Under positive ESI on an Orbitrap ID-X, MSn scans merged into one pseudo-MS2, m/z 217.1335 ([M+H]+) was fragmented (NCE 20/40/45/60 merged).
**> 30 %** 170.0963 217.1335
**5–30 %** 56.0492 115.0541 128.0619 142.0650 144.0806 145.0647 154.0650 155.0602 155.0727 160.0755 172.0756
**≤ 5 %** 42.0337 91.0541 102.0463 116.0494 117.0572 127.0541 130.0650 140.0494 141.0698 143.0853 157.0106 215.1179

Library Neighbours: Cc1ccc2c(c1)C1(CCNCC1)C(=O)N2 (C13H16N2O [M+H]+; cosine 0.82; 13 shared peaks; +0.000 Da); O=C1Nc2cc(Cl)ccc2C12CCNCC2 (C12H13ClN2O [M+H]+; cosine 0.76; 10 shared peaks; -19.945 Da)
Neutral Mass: 216.1263
Candidate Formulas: C13H16N2O (-0.2 ppm)
Formula: C13H16N2O
Smiles: Cc1ccc2c(c1)NC(=O)C21CCNCC1
